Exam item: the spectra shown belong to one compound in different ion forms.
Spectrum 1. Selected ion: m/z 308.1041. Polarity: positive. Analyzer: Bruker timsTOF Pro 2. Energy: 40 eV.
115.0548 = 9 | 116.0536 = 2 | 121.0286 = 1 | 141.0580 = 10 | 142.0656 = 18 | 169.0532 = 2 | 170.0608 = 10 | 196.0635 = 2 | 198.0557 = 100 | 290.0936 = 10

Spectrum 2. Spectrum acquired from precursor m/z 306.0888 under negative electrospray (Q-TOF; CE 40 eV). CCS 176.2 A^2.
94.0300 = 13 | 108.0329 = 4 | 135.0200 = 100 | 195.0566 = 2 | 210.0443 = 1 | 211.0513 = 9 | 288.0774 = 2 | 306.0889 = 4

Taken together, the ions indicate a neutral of 307.0968 from 308.1041 as [M+H]+, 307.0961 from 306.0888 as [M-H]-.
Formula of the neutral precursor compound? C17H13N3O3
Exercise: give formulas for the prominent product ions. from the [M-H]- precursor, 211.0513 C12H7N2O2-, 135.0200 C6H3N2O2-, 108.0329 C5H4N2O-, 94.0300 C5H4NO-
Structure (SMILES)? O=C(Nc1cnccc1O)c1ccc(Oc2cccnc2)cc1
